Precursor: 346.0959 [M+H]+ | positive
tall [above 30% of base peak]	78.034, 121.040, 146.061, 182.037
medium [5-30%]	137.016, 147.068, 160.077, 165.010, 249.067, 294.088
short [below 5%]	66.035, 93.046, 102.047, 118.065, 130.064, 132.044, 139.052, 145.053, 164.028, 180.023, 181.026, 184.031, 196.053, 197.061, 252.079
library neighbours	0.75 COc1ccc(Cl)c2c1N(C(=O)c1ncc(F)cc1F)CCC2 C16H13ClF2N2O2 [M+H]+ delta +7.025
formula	C17H16ClN3O3
smiles	COc1ccc(Cl)c2c1N(C(=O)c1ccc(C(N)=O)cn1)CCC2
name	6-(5-chloro-8-methoxy-1,2,3,4-tetrahydroquinoline-1-carbonyl)pyridine-3-carboxamide
instrument	Bruker timsTOF Pro 2
collision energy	60 eV
ccs	180.0
